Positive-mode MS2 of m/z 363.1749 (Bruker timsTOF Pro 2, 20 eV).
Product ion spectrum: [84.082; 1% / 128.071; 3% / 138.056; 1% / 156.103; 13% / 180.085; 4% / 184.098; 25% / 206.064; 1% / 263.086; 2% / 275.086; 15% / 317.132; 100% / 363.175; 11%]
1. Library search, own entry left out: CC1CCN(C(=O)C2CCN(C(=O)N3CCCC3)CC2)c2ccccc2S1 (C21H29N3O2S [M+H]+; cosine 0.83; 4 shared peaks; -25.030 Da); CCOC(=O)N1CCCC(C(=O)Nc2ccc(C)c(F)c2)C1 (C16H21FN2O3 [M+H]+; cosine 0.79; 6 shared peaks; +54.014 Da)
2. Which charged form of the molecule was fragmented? [M+H]+
3. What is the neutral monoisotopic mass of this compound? 362.1664
4. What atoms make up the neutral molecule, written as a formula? C19H26N2O3S
5. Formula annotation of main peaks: 317.132 C17H21N2O2S+; 275.086 C14H15N2O2S+; 184.098 C9H14NO3+; 180.085 C10H14NS+; 156.103 C8H14NO2+; 128.071 C6H10NO2+
6. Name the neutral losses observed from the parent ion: C2H6O (ethanol) to 317.132
7. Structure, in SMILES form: CCOC(=O)N1CCC(C(=O)N2CCC(C)Sc3ccccc32)CC1
8. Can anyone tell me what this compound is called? ethyl 4-(2-methyl-2,3,4,5-tetrahydro-1,5-benzothiazepine-5-carbonyl)piperidine-1-carboxylate
